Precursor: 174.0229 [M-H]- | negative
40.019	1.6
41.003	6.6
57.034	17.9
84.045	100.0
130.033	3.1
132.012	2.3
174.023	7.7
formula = C6H9NO3S
fragments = 130.033 C5H8NOS-; 84.045 C4H6NO-; 57.034 C3H5O-; 41.003 C2HO-
class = Amino acids, peptides, and analogues
smiles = CC(=O)N1CSCC1C(=O)O
instrument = Orbitrap ID-X
collision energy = NCE 15/20/60 merged
